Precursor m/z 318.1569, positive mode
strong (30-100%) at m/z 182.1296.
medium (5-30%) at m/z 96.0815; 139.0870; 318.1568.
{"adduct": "[M+H]+", "formula": "C15H19N5O3", "smiles": "O=C1NCCN1C1CCN(Cc2nc(-c3ccoc3)no2)CC1", "instrument": "Bruker timsTOF Pro 2", "collision_energy": "20 eV", "ccs": "176.0"}
